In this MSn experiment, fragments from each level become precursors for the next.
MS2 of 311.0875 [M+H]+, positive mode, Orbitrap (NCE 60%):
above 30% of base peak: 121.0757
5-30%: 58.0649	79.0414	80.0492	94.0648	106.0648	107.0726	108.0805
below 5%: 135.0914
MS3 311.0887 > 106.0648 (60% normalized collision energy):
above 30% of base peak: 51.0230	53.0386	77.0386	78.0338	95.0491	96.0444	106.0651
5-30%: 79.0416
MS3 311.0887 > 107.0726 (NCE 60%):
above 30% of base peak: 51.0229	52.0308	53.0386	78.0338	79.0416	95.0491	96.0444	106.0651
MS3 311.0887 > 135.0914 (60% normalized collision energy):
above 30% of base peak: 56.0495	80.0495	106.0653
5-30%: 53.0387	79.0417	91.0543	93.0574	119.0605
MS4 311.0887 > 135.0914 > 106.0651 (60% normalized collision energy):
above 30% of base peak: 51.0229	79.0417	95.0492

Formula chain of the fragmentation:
C14H19N2O2S2+ -(C7H11NO2S2)-> C7H8N+
C14H19N2O2S2+ -(C7H10NO2S2)-> C7H9N+
C14H19N2O2S2+ -(C6H8O2S2)-> C8H11N2+ -(CH3N)-> C7H8N+
{"formula": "C14H18N2O2S2", "smiles": "Cc1cc(S(=O)(=O)N(C)C(C)c2cccnc2)sc1C"}
